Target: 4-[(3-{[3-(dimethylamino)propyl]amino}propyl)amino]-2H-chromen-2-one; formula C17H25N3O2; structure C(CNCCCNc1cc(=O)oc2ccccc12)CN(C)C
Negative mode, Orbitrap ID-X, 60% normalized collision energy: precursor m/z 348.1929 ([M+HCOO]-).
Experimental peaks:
mz:44.9976 ab:81 | mz:117.0338 ab:61 | mz:118.0291 ab:31 | mz:119.0494 ab:24 | mz:154.1342 ab:100 | mz:160.0395 ab:32 | mz:173.0473 ab:23 | mz:302.1863 ab:36
